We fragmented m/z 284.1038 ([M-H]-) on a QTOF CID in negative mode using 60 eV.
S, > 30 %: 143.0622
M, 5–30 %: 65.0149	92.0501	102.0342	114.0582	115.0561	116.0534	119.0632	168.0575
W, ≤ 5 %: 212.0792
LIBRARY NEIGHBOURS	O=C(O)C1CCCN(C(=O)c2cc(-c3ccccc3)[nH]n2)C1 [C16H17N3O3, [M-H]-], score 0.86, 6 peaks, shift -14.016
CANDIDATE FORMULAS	C15H15N3O3 (-0.9 ppm), C12H16FN3O4 (-4.9 ppm), C11H11N9O (+8.5 ppm); 28 CHNOPSFCl formulas within 10 ppm
FORMULA	C15H15N3O3
FRAGMENTS	168.0575 C10H6N3-, 143.0622 C9H7N2-, 65.0149 C3HN2-
RDBE	10
SMILES	O=C(O)C1CCN(C(=O)c2cc(-c3ccccc3)[nH]n2)C1
NAME	1-(5-phenyl-1H-pyrazole-3-carbonyl)pyrrolidine-3-carboxylic acid
